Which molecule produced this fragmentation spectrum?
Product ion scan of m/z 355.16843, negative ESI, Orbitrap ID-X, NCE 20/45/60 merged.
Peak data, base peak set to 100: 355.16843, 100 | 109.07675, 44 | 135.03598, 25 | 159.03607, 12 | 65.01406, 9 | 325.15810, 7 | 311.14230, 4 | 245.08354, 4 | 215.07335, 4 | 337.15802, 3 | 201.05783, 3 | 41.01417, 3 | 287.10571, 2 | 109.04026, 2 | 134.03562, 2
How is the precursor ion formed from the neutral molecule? [M-H]-
Neutral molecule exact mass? 356.1761
Which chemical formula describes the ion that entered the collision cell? C18H20FN6O-
Identify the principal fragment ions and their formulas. 337.15802 C18H18FN6-; 325.15810 C17H18FN6-; 311.14230 C16H16FN6-; 215.07335 C11H8FN4-
Interpret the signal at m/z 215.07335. C11H8FN4-
Characteristic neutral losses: H2O (water) to 337.15802, CH2O (formaldehyde) to 325.15810
Molecular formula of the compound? C18H21FN6O
From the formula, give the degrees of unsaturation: 11
List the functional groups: alcohol, benzene ring, pyrazole, pyrimidine, aryl fluoride
Q: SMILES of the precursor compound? OCCNc1nc(NC2CCCC2)nc2c1cnn2-c1ccc(F)cc1
